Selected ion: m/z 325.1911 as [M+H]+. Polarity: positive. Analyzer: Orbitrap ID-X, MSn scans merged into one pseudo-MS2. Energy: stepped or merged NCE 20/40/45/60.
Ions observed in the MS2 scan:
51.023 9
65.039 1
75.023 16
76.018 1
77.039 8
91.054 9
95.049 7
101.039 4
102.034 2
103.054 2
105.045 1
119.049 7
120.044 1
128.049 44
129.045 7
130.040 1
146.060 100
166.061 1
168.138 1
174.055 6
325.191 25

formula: C20H24N2O2
smiles: O=C(c1nccc2ccccc12)N1CCC(C2CCOCC2)CC1
